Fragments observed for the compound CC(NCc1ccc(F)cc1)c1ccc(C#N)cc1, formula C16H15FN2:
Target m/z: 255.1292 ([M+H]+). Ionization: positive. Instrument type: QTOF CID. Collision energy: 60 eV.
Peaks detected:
abundant (> 30 %): 109.0454,83.0299,103.0549,77.0393 | less abundant (5–30 %): 104.0519,130.0655,89.0394 | low abundance (≤ 5 %): 102.0344,128.0502,102.0468,101.0389
